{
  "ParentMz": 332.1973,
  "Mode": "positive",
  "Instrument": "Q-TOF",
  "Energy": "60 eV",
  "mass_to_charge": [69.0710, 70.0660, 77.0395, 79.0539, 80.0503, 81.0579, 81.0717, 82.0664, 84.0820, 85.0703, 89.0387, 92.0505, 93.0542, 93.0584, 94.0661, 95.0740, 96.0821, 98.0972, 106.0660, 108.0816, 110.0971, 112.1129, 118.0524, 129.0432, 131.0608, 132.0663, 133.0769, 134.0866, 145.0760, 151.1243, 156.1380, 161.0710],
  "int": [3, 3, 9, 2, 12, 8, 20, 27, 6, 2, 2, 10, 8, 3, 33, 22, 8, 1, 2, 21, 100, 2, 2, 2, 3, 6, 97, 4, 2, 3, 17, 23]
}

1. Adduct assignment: [M+H]+
2. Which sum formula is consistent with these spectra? C18H25N3O3
3. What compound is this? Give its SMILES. CCOCC1CCCN(CC(=O)N2CC(=O)Nc3ccccc32)C1
